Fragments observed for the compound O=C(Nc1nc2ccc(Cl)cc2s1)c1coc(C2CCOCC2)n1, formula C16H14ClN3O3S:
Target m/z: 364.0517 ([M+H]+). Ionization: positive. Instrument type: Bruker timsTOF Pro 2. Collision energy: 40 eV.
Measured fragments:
medium	94.0659; 106.0659; 122.0608; 124.0762; 252.0004
large	150.0555; 152.0710; 180.0660
Collision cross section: 189.1
